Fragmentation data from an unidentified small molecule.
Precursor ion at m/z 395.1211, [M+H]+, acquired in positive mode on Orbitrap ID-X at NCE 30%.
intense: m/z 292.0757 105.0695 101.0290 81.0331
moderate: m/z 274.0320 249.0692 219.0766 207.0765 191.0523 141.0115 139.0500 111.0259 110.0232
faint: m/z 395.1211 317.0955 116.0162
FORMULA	C17H22N4O3S2
RDBE	9
SMILES	N(CCc1ccccc1)C(=O)c1cn(C)nc1S(=O)(=O)N1CCSCC1
NAME	1-METHYL-N-(2-PHENYLETHYL)-3-(THIOMORPHOLINE-4-SULFONYL)-1H-PYRAZOLE-4-CARBOXAMIDE
